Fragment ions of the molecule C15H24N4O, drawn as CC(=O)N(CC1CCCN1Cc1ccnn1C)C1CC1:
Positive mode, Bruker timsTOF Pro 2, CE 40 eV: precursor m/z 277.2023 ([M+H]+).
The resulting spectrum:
95.0611 = 100; 126.0921 = 23; 84.0810 = 12; 82.0655 = 2; 139.1230 = 2
Ion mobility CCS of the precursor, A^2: 159.5
